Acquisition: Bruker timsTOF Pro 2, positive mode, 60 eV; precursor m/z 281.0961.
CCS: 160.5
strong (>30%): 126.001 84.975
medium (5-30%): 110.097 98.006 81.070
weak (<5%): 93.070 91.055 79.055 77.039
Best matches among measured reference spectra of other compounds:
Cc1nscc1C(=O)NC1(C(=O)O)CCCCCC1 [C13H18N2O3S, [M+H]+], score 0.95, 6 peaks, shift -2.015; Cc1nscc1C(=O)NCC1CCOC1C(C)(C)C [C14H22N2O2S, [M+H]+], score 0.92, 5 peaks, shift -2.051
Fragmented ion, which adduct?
[M+H]+
What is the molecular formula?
C13H16N2O3S
Precursor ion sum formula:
C13H17N2O3S+
Note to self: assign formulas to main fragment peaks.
126.001 C5H4NOS+; 110.097 C7H12N+; 98.006 C4H4NS+; 81.070 C6H9+
Fragment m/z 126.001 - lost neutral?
C8H13NO2
Molecular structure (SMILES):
Cc1nscc1C(=O)N1CC2CCCC2C1C(=O)O
What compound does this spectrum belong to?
2-(3-methyl-1,2-thiazole-4-carbonyl)-octahydrocyclopenta[c]pyrrole-1-carboxylic acid
